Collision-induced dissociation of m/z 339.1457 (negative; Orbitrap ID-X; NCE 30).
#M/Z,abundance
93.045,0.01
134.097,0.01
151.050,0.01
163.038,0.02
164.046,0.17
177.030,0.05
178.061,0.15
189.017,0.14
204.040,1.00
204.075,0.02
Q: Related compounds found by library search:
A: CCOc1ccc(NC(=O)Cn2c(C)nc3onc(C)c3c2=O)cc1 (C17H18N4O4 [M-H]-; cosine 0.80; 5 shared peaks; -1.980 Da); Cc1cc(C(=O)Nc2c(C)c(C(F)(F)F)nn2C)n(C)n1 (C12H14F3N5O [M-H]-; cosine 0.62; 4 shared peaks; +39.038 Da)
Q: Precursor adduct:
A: [M-H]-
Q: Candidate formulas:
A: C16H22F2N4S (-1.0 ppm), C18H20N4O3 (-1.7 ppm), C17H28Cl2F2 (-1.9 ppm), C11H17FN10O2 (+2.9 ppm), C11H26ClN6O2P (-4.0 ppm); 27 CHNOPSFCl formulas within 5 ppm
Q: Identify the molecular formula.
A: C18H20N4O3
Q: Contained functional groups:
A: amide, benzene ring, pyrimidine
Q: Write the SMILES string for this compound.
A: n1(CC(=O)Nc2c(C)cc(C)cc2C)c(C)nc2onc(C)c2c1=O
Q: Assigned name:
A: 2-{3,6-DIMETHYL-4-OXO-4H,5H-[1,2]OXAZOLO[5,4-D]PYRIMIDIN-5-YL}-N-(2,4,6-TRIMETHYLPHENYL)ACETAMIDE
